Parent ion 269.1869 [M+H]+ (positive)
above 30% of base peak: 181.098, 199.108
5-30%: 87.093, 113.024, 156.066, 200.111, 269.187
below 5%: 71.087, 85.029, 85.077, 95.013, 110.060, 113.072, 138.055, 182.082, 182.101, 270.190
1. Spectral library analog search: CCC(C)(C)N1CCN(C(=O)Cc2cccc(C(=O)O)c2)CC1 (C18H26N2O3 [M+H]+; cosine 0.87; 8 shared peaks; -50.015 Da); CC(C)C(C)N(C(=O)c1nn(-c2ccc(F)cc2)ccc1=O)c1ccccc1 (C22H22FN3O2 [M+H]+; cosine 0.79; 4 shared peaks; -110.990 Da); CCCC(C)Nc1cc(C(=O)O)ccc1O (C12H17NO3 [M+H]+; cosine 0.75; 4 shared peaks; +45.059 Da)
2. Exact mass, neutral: 268.1787
3. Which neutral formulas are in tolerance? C11H25FN2O4 (-0.8 ppm), C14H24N2O3 (+3.5 ppm), C12H26F2N2S (+4.3 ppm), C9H25ClN6O (+6.7 ppm), C14H24F4 (-6.7 ppm); 9 CHNOPSFCl formulas within 10 ppm
4. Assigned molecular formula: C14H24N2O3
5. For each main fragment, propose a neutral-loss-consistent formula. 199.108 C9H15N2O3+; 181.098 C9H13N2O2+; 156.066 C7H10NO3+; 138.055 C7H8NO2+; 113.024 C5H5O3+; 95.013 C5H3O2+; 87.093 C4H11N2+
6. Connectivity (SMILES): CCC(C)(C)N1CCN(C(=O)C2CC2C(=O)O)CC1
7. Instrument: Bruker timsTOF Pro 2
8. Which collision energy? 20/40/60 eV combined
